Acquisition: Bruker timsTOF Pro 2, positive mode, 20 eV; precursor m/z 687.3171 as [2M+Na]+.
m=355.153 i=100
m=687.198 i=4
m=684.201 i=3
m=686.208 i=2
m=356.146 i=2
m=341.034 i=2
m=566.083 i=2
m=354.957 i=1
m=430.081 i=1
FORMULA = C20H20N4O
PRECURSOR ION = C40H40N8NaO2+
FRAGMENTS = 355.153 C20H20N4NaO+
